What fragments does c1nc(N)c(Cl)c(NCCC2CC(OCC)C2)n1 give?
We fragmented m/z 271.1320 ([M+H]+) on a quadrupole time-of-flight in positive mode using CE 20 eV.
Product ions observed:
Major: [157.028 [C5H6ClN4+], 225.091 [C10H14ClN4+], 271.133 [C12H20ClN4O+]]
Moderate: [145.028 [C4H6ClN4+]]
Minor: [81.070 [C6H9+], 199.075 [C8H12ClN4+]]
